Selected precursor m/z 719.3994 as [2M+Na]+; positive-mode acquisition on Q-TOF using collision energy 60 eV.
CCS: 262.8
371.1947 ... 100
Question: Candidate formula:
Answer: C19H28N2O4
